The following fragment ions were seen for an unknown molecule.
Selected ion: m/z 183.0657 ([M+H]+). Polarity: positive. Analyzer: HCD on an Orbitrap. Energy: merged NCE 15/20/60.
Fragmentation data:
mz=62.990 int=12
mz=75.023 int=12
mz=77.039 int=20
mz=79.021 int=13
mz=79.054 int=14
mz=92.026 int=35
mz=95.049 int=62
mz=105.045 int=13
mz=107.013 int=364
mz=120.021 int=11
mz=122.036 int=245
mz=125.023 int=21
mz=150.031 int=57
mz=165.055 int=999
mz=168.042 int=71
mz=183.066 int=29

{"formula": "C9H10O4", "smiles": "C(=O)(O)c1c(OC)cccc1OC", "name": "2,6-DIMETHOXYBENZOIC ACID", "reported_from": "Molineria capitulata, Curculigo orchioides"}
